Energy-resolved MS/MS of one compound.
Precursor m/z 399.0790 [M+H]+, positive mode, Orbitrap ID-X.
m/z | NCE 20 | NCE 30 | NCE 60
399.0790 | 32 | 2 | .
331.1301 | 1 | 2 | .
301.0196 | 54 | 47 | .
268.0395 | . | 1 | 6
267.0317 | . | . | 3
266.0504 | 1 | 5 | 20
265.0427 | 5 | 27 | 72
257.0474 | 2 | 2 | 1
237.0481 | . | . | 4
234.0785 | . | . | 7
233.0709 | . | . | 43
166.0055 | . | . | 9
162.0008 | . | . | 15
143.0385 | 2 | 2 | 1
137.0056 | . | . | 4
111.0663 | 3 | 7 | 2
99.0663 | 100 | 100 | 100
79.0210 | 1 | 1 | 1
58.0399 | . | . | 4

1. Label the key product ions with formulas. 301.0196 C15H10ClN2OS+; 265.0427 C15H9N2OS+; 233.0709 C15H9N2O+; 99.0663 C3H7N4+
2. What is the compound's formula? C18H15ClN6OS
3. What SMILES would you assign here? Cc1nnc(SCc2nc3ccccc3c(=O)n2-c2ccccc2Cl)n1N
